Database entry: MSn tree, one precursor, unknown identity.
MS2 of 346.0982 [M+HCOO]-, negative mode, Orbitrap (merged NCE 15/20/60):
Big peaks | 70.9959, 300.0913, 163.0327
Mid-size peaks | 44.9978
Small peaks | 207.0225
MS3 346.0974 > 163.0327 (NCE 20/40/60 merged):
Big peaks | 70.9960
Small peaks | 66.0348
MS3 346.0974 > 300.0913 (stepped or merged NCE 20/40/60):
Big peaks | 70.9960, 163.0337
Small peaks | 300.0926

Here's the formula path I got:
C15H16N5O3S- -(C7H9N3O3)-> C8H7N2S-
C15H16N5O3S- -(CH2O2)-> C14H14N5OS-
What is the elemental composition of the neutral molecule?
C14H15N5OS
2D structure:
Cc1nc(-n2cccc2)sc1C(=O)NCCn1cccn1
